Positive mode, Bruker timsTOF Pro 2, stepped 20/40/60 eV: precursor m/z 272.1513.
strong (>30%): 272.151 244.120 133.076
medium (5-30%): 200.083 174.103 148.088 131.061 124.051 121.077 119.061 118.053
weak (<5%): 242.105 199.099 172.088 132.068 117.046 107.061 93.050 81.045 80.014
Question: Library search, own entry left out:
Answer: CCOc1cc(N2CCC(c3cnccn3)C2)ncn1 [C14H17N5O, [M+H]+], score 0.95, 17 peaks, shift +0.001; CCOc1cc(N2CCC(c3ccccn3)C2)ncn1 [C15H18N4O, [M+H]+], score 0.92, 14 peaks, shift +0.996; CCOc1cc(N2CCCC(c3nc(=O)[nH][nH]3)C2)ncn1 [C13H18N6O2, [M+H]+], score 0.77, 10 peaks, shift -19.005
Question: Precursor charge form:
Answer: [M+H]+
Question: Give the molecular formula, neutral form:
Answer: C14H17N5O
Question: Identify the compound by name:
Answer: 4-ethoxy-6-[3-(pyrimidin-2-yl)pyrrolidin-1-yl]pyrimidine
Question: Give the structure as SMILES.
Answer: CCOc1cc(N2CCC(c3ncccn3)C2)ncn1
